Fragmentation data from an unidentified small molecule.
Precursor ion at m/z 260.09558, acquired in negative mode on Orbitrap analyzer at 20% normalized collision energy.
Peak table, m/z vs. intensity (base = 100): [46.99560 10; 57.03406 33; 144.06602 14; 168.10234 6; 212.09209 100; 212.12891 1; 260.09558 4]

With [M-H]- as the ion type, we get M = 260.09558 + 1.0073 = 261.1029.
My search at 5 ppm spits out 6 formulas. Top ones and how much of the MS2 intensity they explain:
C12H12FN5O +1.0 ppm, 20%
C8H17F2NO6 +1.8 ppm, 20%
C11H19NO4S -2.4 ppm, 100%
C9H13F2N5O2 -3.3 ppm, 20%
Assigning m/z 212.09209 as C10H14NO4- works for C11H19NO4S; the same peak has no subformula in C12H12FN5O.
The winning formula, C11H19NO4S, shows a -2.4 ppm deviation and RDBE 3.
Observed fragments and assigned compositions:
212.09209 C10H14NO4-, loss of methanethiol (CH4S)
168.10234 C9H14NO2-, loss of C2H4O2S
144.06602 C6H10NO3-, loss of C5H8OS
57.03406 C3H5O-, loss of C8H13NO3S
46.99560 CH3S-, loss of C10H15NO4
Substructure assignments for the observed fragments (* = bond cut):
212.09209 *CC(C)C(=O)N1CCOCC1CC(=O)O
168.10234 *CC(C)C(=O)N1CCOCC1C*
144.06602 *N1CCOCC1CC(=O)O
The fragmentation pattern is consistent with CSCC(C)C(=O)N1CCOCC1CC(=O)O, formula C11H19NO4S.
